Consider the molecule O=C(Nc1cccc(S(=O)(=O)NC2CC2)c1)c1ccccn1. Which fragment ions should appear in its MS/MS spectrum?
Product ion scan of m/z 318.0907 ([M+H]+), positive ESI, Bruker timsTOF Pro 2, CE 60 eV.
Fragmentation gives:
strong (>30%): 78.034 [C5H4N+] 115.055
medium (5-30%): 76.032 [C6H4+] 127.055 142.065 170.061
weak (<5%): 168.069 169.076 [C11H9N2+] 180.069 227.028
